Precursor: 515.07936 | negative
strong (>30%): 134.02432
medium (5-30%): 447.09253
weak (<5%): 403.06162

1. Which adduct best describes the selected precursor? [M+HCOO]-
2. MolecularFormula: C20H12F6N4O3
3. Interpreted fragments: 134.02432 C7H4NO2-
4. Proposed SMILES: O=C(Nc1cnn(Cc2ccc(C(F)(F)F)cc2C(F)(F)F)c1)c1cc(-c2ccco2)on1
5. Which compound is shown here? Ceapin-A7
6. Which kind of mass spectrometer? Orbitrap ID-X
7. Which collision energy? NCE 20%
